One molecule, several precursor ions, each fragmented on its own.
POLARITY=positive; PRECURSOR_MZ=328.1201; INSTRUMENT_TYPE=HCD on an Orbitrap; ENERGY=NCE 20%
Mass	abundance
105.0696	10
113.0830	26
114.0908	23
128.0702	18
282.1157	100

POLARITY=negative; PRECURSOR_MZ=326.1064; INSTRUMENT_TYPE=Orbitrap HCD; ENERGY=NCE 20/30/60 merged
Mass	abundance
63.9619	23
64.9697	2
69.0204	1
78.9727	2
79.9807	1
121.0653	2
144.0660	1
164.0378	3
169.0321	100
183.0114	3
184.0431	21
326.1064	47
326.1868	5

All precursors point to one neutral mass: 327.1128 from 328.1201 as [M+H]+, 327.1137 from 326.1064 as [M-H]-.
formula: C15H21NO5S
fragments: from the [M-H]- precursor, 184.0431 C8H10NO2S-; 169.0321 C8H9O2S-; 164.0378 C5H10NO3S-; 63.9619 O2S-
smiles: C(C)c1ccccc1S(=O)(=O)NC(CC1CCOC1)C(=O)O
